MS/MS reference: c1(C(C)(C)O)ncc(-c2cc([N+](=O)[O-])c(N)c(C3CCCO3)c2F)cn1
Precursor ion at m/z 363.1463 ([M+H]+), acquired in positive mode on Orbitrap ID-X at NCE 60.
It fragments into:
243.117 (6), 254.109 (100) "C15H13FN3+", 256.124 (11) "C15H15FN3+", 267.116 (9) "C16H14FN3+", 268.124 (9) "C16H15FN3+", 269.132 (6) "C16H16FN3+", 270.104 (23) "C15H13FN3O+", 282.140 (9) "C17H17FN3+", 297.115 (6) "C16H14FN4O+", 299.143 (32) "C17H18FN3O+", 315.125 (15) "C16H16FN4O2+", 345.135 (35) "C17H18FN4O3+"
